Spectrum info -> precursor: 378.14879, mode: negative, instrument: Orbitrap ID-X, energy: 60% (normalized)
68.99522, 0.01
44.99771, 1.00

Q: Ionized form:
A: [M+HCOO]-
Q: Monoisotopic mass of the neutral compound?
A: 333.1511
Q: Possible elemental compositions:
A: C15H25FNO4P (+0.2 ppm), C17H23N3O2S (-1.5 ppm), C13H26ClF2NO4 (-3.8 ppm); 25 CHNOPSFCl formulas within 5 ppm
Q: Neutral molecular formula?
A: C17H23N3O2S
Q: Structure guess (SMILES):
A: NC(=O)NCC1CCCN(C(=O)C2CCSc3ccccc32)C1
